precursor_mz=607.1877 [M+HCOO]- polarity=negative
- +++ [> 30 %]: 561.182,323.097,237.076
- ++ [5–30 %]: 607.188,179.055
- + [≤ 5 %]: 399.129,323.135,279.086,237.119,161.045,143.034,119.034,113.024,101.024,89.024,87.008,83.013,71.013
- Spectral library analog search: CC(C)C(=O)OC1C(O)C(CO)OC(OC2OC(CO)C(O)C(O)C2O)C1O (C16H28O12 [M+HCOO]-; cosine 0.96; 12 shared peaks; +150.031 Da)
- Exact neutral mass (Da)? 562.1898
- Possible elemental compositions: C22H30N10O4S2 (+0.4 ppm), C24H34O15 (-0.5 ppm), C32H29F3N2O2S (-1.2 ppm), C23H31F4N6O2PS (-1.4 ppm); 322 CHNOPSFCl formulas within 5 ppm
- Formula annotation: C24H34O15
- Annotate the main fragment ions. 561.182 C24H33O15-; 323.097 C12H19O10-; 237.076 C12H13O5-
- Fingerprint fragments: 113.024 = hexuronic-acid or hexose ring fragment
- What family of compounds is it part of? Phenylpropanoids and polyketides / Cinnamic acids and derivatives
- Structure, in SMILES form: COc1cc(C=CC(=O)OC2C(O)C(CO)OC2(CO)OC2OC(CO)C(O)C(O)C2O)cc(OC)c1OC
- Structure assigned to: Glomeratose A
- Instrument: Orbitrap ID-X
- Collision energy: NCE 15
